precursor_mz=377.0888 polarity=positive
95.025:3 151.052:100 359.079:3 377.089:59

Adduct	[M+H]+
Neutral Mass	376.0806
Candidate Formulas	C11H22ClFN4O3S2 (+2.5 ppm), C17H14F2N4O2S (+2.6 ppm), C16H22ClFN2OS2 (-8.2 ppm), C22H14ClFN2O (+9.7 ppm); 164 CHNOPSFCl formulas within 10 ppm
Formula	C17H14F2N4O2S
Smiles	Cc1cc(-c2csc(NC(=O)c3cc4n(n3)CCCO4)n2)c(F)cc1F
Instrument	Bruker timsTOF Pro 2
Collision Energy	stepped 20/40/60 eV
Ccs	187.6
